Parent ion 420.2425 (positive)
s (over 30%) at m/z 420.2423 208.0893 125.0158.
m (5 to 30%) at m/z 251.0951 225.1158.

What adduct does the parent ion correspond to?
[M+H]+
Possible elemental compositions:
C23H34ClN3O2 (+3.0 ppm), C26H30FN3O (-4.9 ppm), C20H35ClF5N (-6.2 ppm); 71 CHNOPSFCl formulas within 10 ppm
What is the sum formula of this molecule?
C23H34ClN3O2
Resolved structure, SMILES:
O=C(NC1CCN(Cc2ccc(Cl)cc2)CC1)NC1CCC2(CCOCC2)CC1
Instrument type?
Bruker timsTOF Pro 2
Energy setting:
20/40/60 eV combined
CCS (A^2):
212.6
